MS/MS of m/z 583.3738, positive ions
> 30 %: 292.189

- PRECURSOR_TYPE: [2M+H]+
- Suggest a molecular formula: C17H25NO3
- Fragmentation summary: 292.189 C17H26NO3+
- Rings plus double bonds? 6
- MS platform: Bruker timsTOF Pro 2
- Which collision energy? 20 eV
- Collision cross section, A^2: 224.8
